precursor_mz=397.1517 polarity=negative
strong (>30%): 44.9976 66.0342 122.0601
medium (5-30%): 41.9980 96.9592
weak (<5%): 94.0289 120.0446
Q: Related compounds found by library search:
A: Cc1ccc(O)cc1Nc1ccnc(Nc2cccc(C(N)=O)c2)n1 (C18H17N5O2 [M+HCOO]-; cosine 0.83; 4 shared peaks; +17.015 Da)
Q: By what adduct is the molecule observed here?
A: [M+HCOO]-
Q: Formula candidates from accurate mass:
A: C19H20N4O3 (-0.1 ppm), C19H28O2S2 (+1.2 ppm), C12H20N10OS (-2.1 ppm); 30 CHNOPSFCl formulas within 5 ppm
Q: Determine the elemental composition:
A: C19H20N4O3
Q: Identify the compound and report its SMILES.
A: O=C(NCC(O)c1ccc(-n2cccn2)cc1)c1noc2c1CCCC2
Q: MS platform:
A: Orbitrap ID-X
Q: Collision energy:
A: NCE 60
